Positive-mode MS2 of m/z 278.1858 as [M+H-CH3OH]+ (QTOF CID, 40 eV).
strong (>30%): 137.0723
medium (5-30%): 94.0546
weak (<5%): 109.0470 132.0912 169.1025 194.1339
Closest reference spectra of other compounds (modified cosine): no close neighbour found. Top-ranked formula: C16H27N3O3. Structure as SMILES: COC(=O)C(C)(C)NC(=O)c1cc(C(C)C)n(C(C)(C)C)n1.
